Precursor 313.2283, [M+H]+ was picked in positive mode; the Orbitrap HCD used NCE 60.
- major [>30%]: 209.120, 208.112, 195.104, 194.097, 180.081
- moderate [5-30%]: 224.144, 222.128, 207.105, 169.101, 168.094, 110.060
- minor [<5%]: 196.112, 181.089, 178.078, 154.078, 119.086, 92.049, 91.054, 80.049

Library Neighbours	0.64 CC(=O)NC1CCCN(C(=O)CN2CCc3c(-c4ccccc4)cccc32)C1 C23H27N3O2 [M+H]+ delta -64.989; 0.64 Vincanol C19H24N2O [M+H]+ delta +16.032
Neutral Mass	312.2202
Formula	C20H28N2O
Precursor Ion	C20H29N2O+
Smiles	CCc1cccc(CC)c1C(OCCN(C)C)c1ccncc1
